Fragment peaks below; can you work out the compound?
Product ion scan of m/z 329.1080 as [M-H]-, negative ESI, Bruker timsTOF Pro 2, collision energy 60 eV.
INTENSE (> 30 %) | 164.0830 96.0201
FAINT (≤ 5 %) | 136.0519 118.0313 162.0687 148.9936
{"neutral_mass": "330.1150", "formula": "C16H18N4O2S", "rdbe": "10", "smiles": "COc1cccc(-c2nsc(NC(=O)N3CCC=C(C)C3)n2)c1"}
